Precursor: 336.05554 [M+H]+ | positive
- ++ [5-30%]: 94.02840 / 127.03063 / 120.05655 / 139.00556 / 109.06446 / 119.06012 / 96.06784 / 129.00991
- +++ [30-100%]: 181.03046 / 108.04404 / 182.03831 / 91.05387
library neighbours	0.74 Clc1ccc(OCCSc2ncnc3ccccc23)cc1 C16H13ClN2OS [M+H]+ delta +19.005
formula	C15H14ClN3O2S
fragments	182.03831 C7H8N3OS+, 181.03046 C7H7N3OS+, 129.00991 C6H6ClO+, 127.03063 C7H8Cl+, 109.06446 C7H9O+, 91.05387 C7H7+
groups	thioether, benzene ring, furan, aryl chloride
smiles	Cn1c(SCCOc2ccc(Cl)cc2)nnc1-c1ccco1
instrument	Orbitrap ID-X
collision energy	NCE 60
